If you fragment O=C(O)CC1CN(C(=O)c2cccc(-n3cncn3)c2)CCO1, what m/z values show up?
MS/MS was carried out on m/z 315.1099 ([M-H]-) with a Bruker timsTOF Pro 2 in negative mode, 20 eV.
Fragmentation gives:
# S, above 30% of base peak
315.1102 / 188.0465
# M, 5-30%
231.0887 / 144.0567
# W, below 5%
241.1092
CCS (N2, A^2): 182.8
